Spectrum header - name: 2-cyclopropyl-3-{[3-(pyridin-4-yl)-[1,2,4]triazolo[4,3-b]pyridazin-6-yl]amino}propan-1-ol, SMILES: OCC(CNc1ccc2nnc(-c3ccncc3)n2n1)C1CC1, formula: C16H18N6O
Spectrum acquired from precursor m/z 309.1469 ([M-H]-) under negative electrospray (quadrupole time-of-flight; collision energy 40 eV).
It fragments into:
mz_values = [117.046,141.046,168.056,169.050,171.066,184.063,196.063,211.074]
intensity_values = [7,5,10,3,8,41,88,100]
CCS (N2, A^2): 174.8
